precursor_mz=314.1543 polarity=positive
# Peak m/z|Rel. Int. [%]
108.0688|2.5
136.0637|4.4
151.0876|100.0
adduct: [M+H]+
candidate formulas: C9H18F3N7O2 (-1.2 ppm), C14H23N3O3S (+3.2 ppm), C11H22ClF2N5O (-3.4 ppm), C8H24N7O2PS (+6.5 ppm), C16H24ClNO3 (+8.2 ppm); 33 CHNOPSFCl formulas within 10 ppm
formula: C14H23N3O3S
fragments: 151.0876 C8H11N2O+; 136.0637 C7H8N2O+
smiles: CC(C)c1cc(C(=O)N2CCS(=O)(=O)C(C)(C)C2)nn1C
instrument: Bruker timsTOF Pro 2
collision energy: 40 eV
ccs: 174.5
